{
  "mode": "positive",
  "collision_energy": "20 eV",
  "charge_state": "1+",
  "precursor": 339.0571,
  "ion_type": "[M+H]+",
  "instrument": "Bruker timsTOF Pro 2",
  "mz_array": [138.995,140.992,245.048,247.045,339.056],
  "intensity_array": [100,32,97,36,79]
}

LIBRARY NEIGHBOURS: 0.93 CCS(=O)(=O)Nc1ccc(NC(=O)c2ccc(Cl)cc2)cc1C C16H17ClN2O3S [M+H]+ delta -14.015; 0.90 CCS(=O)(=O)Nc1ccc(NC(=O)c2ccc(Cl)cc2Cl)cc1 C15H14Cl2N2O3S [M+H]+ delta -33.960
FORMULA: C15H15ClN2O3S
GROUPS: amide, aniline nitrogen, sulfonamide, benzene ring, aryl chloride
SMILES: CCS(=O)(=O)Nc1ccc(NC(=O)c2cccc(Cl)c2)cc1
